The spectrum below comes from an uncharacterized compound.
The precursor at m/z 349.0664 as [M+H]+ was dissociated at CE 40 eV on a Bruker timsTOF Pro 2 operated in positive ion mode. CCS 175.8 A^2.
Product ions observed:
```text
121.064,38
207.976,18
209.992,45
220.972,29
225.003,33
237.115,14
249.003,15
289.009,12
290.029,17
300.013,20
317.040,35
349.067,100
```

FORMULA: C15H17BrN4O
NAME: 4-[2-(5-bromopyridin-3-yl)pyrrolidin-1-yl]-6-(methoxymethyl)pyrimidine
SMILES: COCc1cc(N2CCCC2c2cncc(Br)c2)ncn1
